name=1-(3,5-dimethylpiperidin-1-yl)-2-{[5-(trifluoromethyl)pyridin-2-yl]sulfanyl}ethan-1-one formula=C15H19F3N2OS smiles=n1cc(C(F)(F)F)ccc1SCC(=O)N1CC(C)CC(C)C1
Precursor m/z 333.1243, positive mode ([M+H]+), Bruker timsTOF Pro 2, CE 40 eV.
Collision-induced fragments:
m/z (Th)       Intensity %
=============================
192.0098       100
220.0048       17
114.1285       11
146.0219       3
